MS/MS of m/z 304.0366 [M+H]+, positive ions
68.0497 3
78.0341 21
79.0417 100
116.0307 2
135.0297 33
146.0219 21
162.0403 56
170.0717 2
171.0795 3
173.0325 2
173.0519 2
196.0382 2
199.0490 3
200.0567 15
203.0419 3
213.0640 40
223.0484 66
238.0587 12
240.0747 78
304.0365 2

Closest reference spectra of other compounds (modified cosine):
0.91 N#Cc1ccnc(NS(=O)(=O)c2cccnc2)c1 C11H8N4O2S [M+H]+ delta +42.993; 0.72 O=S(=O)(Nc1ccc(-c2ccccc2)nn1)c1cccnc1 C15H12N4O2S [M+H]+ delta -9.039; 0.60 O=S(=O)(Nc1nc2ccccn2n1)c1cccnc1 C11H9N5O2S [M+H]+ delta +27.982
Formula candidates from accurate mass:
C11H8F3N3O2S (+1.3 ppm), C16H5N3O4 (+4.3 ppm), C13H9ClF3NO2 (+6.4 ppm), C9H2FN9O3 (+9.4 ppm); 62 CHNOPSFCl formulas within 10 ppm
Q: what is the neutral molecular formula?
C11H8F3N3O2S
Proposed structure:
O=S(=O)(Nc1cc(C(F)(F)F)ccn1)c1cccnc1
Instrument:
Bruker timsTOF Pro 2
Which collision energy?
40 eV
CCS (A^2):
167.3
